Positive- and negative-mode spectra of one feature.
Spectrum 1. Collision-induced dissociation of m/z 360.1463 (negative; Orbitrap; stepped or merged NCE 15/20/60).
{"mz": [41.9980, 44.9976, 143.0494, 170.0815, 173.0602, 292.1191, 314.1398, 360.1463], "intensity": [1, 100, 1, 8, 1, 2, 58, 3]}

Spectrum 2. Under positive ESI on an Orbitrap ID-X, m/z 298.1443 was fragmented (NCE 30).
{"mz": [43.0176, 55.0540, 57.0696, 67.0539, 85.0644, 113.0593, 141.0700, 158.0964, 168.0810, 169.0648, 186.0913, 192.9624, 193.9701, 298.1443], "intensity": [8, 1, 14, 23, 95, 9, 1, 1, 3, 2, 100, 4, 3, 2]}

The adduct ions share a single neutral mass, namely 315.1481 from 360.1463 as [M+HCOO]-; 315.1476 from 298.1443 as [M+H-H2O]+.
{"formula": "C18H21NO4", "fragments": "from the [M+HCOO]- precursor, 314.1398 C18H20NO4-, 170.0815 C8H12NO3-", "smiles": "c1(-c2ccc(C(O)CNC(=O)C3CCOCC3)cc2)ccco1"}
